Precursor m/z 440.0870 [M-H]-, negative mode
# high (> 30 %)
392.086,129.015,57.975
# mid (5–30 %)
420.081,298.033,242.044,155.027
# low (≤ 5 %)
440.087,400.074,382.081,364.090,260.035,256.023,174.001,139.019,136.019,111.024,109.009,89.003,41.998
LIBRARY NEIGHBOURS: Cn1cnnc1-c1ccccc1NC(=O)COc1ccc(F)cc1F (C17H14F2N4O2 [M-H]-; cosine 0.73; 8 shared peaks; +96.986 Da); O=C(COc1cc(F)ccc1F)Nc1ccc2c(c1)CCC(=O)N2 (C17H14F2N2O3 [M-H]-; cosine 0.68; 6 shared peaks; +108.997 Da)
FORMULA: C22H17F2N3O3S
FRAGMENTS: 420.081 C22H15FN3O3S-
SMILES: Cc1nc2scc(-c3cccc(NC(=O)COc4ccc(F)cc4F)c3)n2c(=O)c1C
INSTRUMENT: Orbitrap ID-X
COLLISION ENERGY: NCE 15/20/60 merged
